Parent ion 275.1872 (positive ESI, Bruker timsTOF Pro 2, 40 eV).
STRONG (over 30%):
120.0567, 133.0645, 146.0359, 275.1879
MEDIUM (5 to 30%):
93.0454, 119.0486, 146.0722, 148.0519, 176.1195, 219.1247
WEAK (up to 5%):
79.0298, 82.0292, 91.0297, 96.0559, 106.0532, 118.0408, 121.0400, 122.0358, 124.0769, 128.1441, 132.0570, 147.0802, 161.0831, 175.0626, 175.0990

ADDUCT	[M+H]+
PRECURSOR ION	C15H23N4O+
NEUTRAL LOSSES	C4H8 (butene) to 219.1247
FORMULA	C15H22N4O
RDBE	7
GROUPS	amide; imidazole
SMILES	CCCCN(CCCC)C(=O)c1cnc2cccnn12
